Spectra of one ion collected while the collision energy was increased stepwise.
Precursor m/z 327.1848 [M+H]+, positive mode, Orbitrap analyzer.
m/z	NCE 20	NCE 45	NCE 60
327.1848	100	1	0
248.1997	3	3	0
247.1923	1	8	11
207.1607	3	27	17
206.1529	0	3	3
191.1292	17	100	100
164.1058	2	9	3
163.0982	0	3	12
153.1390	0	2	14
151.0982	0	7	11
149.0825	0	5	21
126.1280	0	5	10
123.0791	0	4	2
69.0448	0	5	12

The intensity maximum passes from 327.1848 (C15H27N4O2S+) at low energy to 191.1292 (C10H15N4+) at high energy.
fragments	247.1923 C14H23N4+, 207.1607 C11H19N4+, 191.1292 C10H15N4+, 163.0982 C8H11N4+, 151.0982 C7H11N4+, 149.0825 C7H9N4+, 126.1280 C8H16N+
formula	C15H26N4O2S
smiles	CC(C)(C)C1CCN(c2nnc(CS(C)(=O)=O)n2CC=C)C1
